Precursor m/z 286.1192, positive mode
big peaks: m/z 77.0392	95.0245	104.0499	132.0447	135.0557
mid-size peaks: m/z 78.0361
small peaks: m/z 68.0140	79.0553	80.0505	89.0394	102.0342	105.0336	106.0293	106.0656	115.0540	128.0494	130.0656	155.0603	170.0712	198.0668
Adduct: [M+H]+
Neutral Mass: 285.1113
Formula: C15H15N3O3
Smiles: O=C(O)Cc1cccc(NC(=O)c2cnn(C3CC3)c2)c1
Instrument: Bruker timsTOF Pro 2
Collision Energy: 60 eV
Ccs: 169.1
